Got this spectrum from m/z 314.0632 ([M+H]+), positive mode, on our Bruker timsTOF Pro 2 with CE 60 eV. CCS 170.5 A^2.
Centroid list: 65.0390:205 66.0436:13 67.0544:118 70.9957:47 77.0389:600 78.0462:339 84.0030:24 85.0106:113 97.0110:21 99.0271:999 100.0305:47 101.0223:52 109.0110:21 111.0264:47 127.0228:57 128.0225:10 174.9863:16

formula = C12H15N3O3S2
smiles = CCc1ccc(S(=O)(=O)NCc2nc(C3CC3)no2)s1
